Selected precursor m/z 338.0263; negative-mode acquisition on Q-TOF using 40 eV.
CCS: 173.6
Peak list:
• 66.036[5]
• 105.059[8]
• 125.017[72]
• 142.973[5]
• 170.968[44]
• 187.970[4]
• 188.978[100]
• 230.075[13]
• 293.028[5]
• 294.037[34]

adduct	[M-H]-
neutral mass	339.0332
formula	C15H14ClNO4S
fragments	188.978 C7H6ClO2S-; 170.968 C7H4ClOS-; 125.017 C7H6Cl-
smiles	Cc1cc(Cl)ccc1S(=O)(=O)Nc1cccc(CC(=O)O)c1
